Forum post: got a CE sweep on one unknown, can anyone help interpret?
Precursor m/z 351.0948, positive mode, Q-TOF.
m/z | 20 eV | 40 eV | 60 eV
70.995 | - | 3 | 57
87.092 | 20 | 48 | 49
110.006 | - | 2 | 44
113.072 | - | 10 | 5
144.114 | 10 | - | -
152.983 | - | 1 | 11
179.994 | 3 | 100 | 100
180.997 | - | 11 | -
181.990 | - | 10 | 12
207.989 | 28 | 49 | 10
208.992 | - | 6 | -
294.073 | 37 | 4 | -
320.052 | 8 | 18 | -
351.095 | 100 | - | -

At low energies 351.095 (C15H19N4O2S2+) dominates the spectrum; 179.994 (C8H6NS2+) does so at high energies.
adduct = [M+H]+
fragments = 320.052 C14H14N3O2S2+; 294.073 C13H16N3OS2+; 207.989 C9H6NOS2+; 179.994 C8H6NS2+; 113.072 C5H9N2O+; 110.006 C5H4NS+; 87.092 C4H11N2+
formula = C15H18N4O2S2
smiles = CNC(=O)N1CCN(C(=O)Cc2csc(-c3ccsc3)n2)CC1
